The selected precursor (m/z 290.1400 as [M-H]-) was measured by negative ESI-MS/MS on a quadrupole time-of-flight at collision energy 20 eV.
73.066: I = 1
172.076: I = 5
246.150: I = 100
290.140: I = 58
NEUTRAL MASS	291.1471
FORMULA	C16H21NO4
PRECURSOR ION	C16H20NO4-
FRAGMENTS	246.150 C15H20NO2-, 172.076 C11H10NO-
SMILES	CC(C)COC1CCN(C(=O)c2ccc(C(=O)O)cc2)C1
NAME	4-[3-(2-methylpropoxy)pyrrolidine-1-carbonyl]benzoic acid
